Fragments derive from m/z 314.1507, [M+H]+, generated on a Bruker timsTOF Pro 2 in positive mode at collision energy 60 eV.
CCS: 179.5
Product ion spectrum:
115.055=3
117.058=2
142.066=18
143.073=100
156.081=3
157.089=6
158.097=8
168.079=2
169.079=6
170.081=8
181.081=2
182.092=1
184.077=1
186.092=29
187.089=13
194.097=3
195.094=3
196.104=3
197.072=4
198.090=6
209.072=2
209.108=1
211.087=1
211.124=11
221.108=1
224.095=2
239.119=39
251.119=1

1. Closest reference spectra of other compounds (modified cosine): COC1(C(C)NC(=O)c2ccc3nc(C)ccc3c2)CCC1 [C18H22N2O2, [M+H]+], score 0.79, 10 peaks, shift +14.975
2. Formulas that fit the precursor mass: C17H19N3O3 (+2.5 ppm), C14H26ClF2NS (-2.7 ppm), C8H24N7O2PS (-5.0 ppm), C15H16FN7 (-5.4 ppm), C17H22ClF2N (+8.1 ppm); 34 CHNOPSFCl formulas within 10 ppm
3. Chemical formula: C17H19N3O3
4. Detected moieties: amide; benzene ring; pyridine
5. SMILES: Cc1ccnc2ccc(C(=O)NC3(C(N)=O)CCOCC3)cc12
6. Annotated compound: N-(4-carbamoyloxan-4-yl)-4-methylquinoline-6-carboxamide
